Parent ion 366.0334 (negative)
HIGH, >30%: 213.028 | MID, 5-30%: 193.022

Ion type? [M-H]-. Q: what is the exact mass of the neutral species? 367.0402. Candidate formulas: C9H18FNO9S2 (-0.1 ppm), C15H12Cl2FN5O (+1.0 ppm), C16H9F4N3OS (+1.2 ppm), C18H11Cl2N5 (+4.2 ppm), C15H17Cl2F2NOS (+8.4 ppm); 145 CHNOPSFCl formulas within 10 ppm. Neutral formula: C16H9F4N3OS. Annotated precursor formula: C16H8F4N3OS-. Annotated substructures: amide; benzene ring; aryl fluoride. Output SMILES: O=C(Nc1nc(-c2ccc(F)cc2)ns1)c1ccc(F)c(C(F)F)c1. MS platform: Bruker timsTOF Pro 2. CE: 40 eV. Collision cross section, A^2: 254.1.
